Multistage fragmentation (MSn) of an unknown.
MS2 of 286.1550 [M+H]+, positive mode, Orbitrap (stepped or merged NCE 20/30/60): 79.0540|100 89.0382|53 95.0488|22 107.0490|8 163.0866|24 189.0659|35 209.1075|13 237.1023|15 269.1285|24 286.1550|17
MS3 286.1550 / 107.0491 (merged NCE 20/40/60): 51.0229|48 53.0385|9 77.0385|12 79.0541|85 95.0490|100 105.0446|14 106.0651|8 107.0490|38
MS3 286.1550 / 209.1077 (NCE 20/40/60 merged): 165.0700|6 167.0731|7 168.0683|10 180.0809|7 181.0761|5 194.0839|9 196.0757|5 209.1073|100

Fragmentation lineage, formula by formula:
C16H20N3O2+, minus C9H13N3O gives C7H7O+
C16H20N3O2+, minus C2H7NO2 gives C14H13N2+
Proposed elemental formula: C16H19N3O2. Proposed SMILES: n1c(-c2ccc(COC)cc2)noc1C1CC(N)C2CC12.
